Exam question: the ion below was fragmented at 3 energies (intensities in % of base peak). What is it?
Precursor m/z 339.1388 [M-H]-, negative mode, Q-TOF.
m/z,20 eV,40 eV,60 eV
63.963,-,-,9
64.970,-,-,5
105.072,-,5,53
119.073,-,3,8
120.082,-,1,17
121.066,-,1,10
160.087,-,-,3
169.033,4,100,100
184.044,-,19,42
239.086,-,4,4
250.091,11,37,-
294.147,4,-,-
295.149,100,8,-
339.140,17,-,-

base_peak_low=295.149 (C15H23N2O2S-); base_peak_high=169.033 (C8H9O2S-)
- Elemental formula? C16H24N2O4S
- Which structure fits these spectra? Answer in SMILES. CCc1ccc(S(=O)(=O)N2CC(C(=O)O)CC(N(C)C)C2)cc1
- Title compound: 5-(dimethylamino)-1-(4-ethylbenzenesulfonyl)piperidine-3-carboxylic acid
